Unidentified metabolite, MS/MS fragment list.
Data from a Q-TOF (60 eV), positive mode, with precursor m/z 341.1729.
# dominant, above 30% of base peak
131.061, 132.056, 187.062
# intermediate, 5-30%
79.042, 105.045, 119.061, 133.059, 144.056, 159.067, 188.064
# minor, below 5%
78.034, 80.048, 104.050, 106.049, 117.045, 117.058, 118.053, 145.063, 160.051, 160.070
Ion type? [M+H]+
Top-ranked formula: C17H20N6O2
Inferred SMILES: CN1CC2C(CCCN2C(=O)Nc2cnn(-c3ccncc3)c2)C1=O
